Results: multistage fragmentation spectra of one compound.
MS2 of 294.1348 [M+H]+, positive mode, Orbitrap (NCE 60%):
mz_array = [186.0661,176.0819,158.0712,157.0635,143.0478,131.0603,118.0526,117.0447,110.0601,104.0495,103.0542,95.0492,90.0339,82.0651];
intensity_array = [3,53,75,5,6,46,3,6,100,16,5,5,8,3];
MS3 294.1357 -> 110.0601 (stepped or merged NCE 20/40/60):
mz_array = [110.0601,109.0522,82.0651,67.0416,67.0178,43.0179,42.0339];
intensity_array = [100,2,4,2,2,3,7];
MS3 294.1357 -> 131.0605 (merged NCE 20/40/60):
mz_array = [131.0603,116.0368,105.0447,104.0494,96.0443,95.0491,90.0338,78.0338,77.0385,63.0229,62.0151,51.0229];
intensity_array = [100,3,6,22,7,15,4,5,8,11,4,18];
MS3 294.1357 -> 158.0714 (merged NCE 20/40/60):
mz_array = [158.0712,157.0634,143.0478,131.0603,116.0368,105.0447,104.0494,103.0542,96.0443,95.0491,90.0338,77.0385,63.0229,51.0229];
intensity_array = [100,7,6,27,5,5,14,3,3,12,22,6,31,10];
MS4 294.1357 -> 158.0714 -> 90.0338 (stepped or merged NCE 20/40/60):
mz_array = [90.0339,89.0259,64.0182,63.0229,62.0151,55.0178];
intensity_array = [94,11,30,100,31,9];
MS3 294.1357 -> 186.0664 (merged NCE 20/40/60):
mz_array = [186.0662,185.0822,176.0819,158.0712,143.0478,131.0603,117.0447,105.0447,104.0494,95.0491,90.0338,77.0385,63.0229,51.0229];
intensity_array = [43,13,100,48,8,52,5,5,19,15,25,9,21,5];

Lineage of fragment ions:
C16H16N5O+ -(C7H8N2O)-> C9H8N3+ -(C3H4N2)-> C6H4N+
C16H16N5O+ -(C6H8N2)-> C10H8N3O+
1. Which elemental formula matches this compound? C16H15N5O
2. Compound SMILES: Cc1cc(NC(=O)c2cncc(-c3cnn(C)c3)c2)ccn1
